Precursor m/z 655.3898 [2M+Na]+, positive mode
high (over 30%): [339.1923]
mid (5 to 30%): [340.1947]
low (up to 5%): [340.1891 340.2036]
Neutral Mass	316.2012
Formula	C16H24N6O
Instrument	Bruker timsTOF Pro 2
Collision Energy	40 eV
Ccs	244.1
